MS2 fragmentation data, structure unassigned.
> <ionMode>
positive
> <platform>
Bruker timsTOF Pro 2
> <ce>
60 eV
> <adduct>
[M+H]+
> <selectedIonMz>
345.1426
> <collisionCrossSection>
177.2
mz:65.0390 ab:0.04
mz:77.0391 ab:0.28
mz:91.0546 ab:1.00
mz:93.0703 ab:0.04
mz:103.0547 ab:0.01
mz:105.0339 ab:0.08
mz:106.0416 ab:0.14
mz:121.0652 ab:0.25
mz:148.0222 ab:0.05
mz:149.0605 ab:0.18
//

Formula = C16H19F3N2O3
Smiles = COc1cc(C(=O)N(C)C2CCN(CC(F)(F)F)C2=O)ccc1C
